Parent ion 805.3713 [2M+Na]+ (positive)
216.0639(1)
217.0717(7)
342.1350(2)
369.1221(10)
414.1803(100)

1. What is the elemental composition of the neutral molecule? C23H25N3O3
2. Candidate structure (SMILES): COc1cccc(C(=O)N(C)C)c1OCc1nn(-c2ccccc2)c2c1CCC2
3. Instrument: Bruker timsTOF Pro 2
4. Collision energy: 20/40/60 eV combined
5. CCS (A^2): 267.7
